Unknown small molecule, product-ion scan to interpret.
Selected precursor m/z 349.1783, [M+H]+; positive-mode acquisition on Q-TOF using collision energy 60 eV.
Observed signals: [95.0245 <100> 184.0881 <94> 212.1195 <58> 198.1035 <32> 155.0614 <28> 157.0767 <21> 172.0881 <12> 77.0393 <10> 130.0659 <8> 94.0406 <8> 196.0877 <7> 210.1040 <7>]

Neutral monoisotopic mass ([M+H]+): 349.1783 - 1.0073 = 348.1710 Da
51 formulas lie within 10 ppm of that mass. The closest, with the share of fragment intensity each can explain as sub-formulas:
C16H21FN6O2 +0.1 ppm, 100%
C17H25N4O2P -1.4 ppm, 100%
C19H20N6O +3.3 ppm, 100%
Result: C19H20N6O (+3.3 ppm, RDBE 13). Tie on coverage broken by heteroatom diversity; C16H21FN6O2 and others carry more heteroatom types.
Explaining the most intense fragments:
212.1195 C13H14N3+, loss of C6H7N3O
198.1035 C12H12N3+, loss of C7H9N3O
184.0881 C11H10N3+, loss of C8H11N3O
172.0881 C10H10N3+, loss of C9H11N3O
157.0767 C10H9N2+, loss of C9H12N4O
155.0614 C10H7N2+, loss of C9H14N4O
95.0245 C4H3N2O+, loss of C15H18N4
Annotation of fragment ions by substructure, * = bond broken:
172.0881 *N(*)c1ccc(-c2ccccc2)nn1
157.0767 *c1ccc(-c2ccccc2)nn1
155.0614 *c1ccc(-c2ccccc2)nn1
95.0245 *C(=O)c1cc[nH]n1
Assigned: 1-(6-phenylpyridazin-3-yl)-4-(1H-pyrazole-3-carbonyl)-1,4-diazepane / C19H20N6O / O=C(c1cc[nH]n1)N1CCCN(c2ccc(-c3ccccc3)nn2)CC1
